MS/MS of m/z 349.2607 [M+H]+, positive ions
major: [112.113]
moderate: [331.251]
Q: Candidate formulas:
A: C16H33FN4O3 (-0.7 ppm), C19H32N4O2 (+2.6 ppm), C18H37ClN2O2 (-2.7 ppm), C14H33ClN8 (+5.0 ppm); 13 CHNOPSFCl formulas within 10 ppm
Q: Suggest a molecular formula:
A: C19H32N4O2
Q: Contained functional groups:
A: amide, alcohol, tertiary amine, piperidine, pyrazole
Q: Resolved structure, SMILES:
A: n1cc(C(=O)NCC2(O)CCCCCC2)cn1CCN1CCCCC1
Q: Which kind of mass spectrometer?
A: Bruker timsTOF Pro 2
Q: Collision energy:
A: 40 eV
Q: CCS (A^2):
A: 201.3
